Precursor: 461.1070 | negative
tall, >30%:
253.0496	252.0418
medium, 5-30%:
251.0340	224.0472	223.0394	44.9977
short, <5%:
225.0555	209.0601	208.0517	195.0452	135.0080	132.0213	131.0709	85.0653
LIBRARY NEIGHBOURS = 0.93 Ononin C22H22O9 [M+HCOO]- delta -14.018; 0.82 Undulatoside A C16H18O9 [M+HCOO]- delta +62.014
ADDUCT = [M+HCOO]-
CANDIDATE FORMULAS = C9H24Cl2F2N8O2S (0.0 ppm), C14H16F3N8O2P (+0.5 ppm), C20H27Cl2O3P (+3.1 ppm), C21H20O9 (-4.7 ppm); 122 CHNOPSFCl formulas within 5 ppm
FORMULA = C21H20O9
FRAGMENTS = 253.0496 C15H9O4-; 252.0418 C15H8O4-; 251.0340 C15H7O4-; 223.0394 C14H7O3-; 44.9977 CHO2-
CLASS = Isoflavonoids / Isoflavonoid O-glycosides
NP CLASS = Shikimates and Phenylpropanoids; Isoflavonoids
GROUPS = phenol; alcohol; glycoside; benzene ring
SMILES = O=c1c(-c2ccc(O)cc2)coc2cc(OC3OC(CO)C(O)C(O)C3O)ccc12
NAME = Daidzin
INSTRUMENT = Orbitrap ID-X
COLLISION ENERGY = NCE 60%
